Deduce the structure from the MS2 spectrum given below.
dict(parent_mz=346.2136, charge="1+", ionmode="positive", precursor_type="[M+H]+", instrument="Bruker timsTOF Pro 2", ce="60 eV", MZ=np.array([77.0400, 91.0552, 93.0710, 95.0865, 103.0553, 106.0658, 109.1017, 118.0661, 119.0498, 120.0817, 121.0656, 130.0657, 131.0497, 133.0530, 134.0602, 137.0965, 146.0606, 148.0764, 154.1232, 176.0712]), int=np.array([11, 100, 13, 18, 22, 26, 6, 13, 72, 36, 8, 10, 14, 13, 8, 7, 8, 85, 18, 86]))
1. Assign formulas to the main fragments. 176.0712 C10H10NO2+; 148.0764 C9H10NO+; 120.0817 C8H10N+; 119.0498 C8H7O+; 91.0552 C7H7+
2. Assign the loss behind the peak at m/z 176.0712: C9H18N2O
3. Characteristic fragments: 91.0552 = benzyl/tropylium
4. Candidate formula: C19H27N3O3
5. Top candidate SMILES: CC(NC(=O)CC1(CN)CCCCC1)c1ccc2c(c1)NC(=O)CO2
6. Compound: 2-[1-(aminomethyl)cyclohexyl]-N-[1-(3-oxo-3,4-dihydro-2H-1,4-benzoxazin-6-yl)ethyl]acetamide
